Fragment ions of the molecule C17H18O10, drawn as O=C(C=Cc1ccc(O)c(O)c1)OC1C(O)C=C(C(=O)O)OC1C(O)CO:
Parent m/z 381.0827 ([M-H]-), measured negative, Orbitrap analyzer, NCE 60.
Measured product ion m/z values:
- MAJOR (over 30%): 135.0449 [C8H7O2-]
- MODERATE (5 to 30%): 69.0342 [C4H5O-], 134.0370 [C8H6O2-]
- MINOR (up to 5%): 179.0348 [C9H7O4-]
